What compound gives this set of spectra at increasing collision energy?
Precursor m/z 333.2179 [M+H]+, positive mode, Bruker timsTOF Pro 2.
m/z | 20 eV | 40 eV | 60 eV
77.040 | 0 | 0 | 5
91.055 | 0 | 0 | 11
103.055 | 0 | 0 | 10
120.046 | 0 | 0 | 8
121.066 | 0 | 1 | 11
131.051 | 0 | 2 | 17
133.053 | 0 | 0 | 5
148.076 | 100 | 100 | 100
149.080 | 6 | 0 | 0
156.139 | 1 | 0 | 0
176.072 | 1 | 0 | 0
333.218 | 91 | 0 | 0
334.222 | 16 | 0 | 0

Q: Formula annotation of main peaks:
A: 148.076 C9H10NO+, 131.051 C9H7O+, 121.066 C8H9O+, 103.055 C8H7+, 91.055 C7H7+
Q: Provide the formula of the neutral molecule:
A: C19H28N2O3
Q: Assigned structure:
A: CC(C)(CNC(=O)C1NCCOc2ccccc21)C1CCOCC1
